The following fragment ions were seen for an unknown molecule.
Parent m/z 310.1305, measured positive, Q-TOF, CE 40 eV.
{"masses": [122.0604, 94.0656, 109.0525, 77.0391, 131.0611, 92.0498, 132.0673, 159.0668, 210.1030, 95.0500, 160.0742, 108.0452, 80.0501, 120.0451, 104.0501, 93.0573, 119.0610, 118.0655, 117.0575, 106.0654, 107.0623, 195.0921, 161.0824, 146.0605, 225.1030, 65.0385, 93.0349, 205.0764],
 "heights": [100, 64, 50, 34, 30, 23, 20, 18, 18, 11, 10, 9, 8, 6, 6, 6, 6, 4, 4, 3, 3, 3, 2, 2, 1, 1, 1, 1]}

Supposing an [M+H]+ ion, M works out to 310.1305 - 1.0073 = 309.1232 Da.
There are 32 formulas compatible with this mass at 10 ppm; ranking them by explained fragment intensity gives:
C16H15N5O2 +2.1 ppm, 99%
C13H16FN5O3 -1.6 ppm, 95%
C13H19N5O2S -8.8 ppm, 94%
The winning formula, C16H15N5O2, shows a +2.1 ppm deviation and RDBE 12.
Identify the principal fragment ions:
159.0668 C8H7N4+, loss of C8H9NO2
122.0604 C7H8NO+, loss of C9H8N4O
108.0452 C6H6NO+, loss of C10H10N4O
95.0500 C6H7O+, loss of C10H9N5O
94.0656 C6H8N+, loss of C10H8N4O2
92.0498 C6H6N+, loss of C10H10N4O2
77.0391 C6H5+, loss of C10H11N5O2; phenyl
Product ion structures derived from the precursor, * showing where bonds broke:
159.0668 *Cc1nnnn1-c1ccccc1
122.0604 *COc1ccccc1N*
108.0452 *Nc1ccccc1O*
95.0500 *Oc1ccccc1*
Everything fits CC(=O)Nc1ccccc1OCc1nnnn1-c1ccccc1, a C16H15N5O2 molecule.
